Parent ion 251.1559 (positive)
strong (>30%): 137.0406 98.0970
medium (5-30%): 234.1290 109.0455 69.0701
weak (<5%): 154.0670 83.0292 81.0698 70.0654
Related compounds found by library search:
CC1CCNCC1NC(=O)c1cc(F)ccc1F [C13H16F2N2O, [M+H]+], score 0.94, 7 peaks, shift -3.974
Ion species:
[M+H]+
Identify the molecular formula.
C14H19FN2O
Product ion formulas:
234.1290 C14H17FNO+, 137.0406 C8H6FO+, 109.0455 C7H6F+, 98.0970 C6H12N+, 70.0654 C4H8N+, 69.0701 C5H9+
Which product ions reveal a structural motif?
109.0455 = fluorobenzyl
Identify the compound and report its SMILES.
Cc1ccc(F)c(C(=O)NC2CNCCC2C)c1
What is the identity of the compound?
2-fluoro-5-methyl-N-(4-methylpiperidin-3-yl)benzamide
Which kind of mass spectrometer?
Bruker timsTOF Pro 2
Which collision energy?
40 eV
CCS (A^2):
158.5
